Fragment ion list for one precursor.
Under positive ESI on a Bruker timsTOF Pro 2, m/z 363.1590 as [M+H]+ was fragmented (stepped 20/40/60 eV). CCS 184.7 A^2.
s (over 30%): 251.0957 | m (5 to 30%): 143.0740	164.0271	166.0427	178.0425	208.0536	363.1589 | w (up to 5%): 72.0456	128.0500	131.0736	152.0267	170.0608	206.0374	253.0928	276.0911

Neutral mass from [M+H]+: 363.1590 - 1.0073 = 362.1517 Da.
How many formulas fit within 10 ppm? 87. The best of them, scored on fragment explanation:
C18H23ClN4O2 +2.1 ppm, 99%
C17H23N4O3P +2.6 ppm, 100%
C16H19FN6O3 +4.0 ppm, 100%
Spectrum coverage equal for C18H23ClN4O2 and C17H23N4O3P. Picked C18H23ClN4O2, +2.1 ppm, RDBE 9.
Peak-by-peak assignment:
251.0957 C13H16ClN2O+, loss of C5H8N2O
208.0536 C11H11ClNO+, loss of C7H13N3O
206.0374 C11H9ClNO+, loss of C7H15N3O
178.0425 C10H9ClN+, loss of C8H15N3O2
166.0427 C9H9ClN+, loss of C9H15N3O2
164.0271 C9H7ClN+, loss of C9H17N3O2
143.0740 C10H9N+, loss of C8H15ClN3O2
Candidate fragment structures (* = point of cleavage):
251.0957 *CN1CC(CC(=O)N(C)C)c2cc(Cl)ccc21
206.0374 *CN1CC(CC(*)=O)c2cc(Cl)ccc21
178.0425 *CC1CN(C*)c2ccc(Cl)cc21
We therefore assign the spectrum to CC(C)c1nnc(CN2CC(CC(=O)N(C)C)c3cc(Cl)ccc32)o1, a compound of formula C18H23ClN4O2.
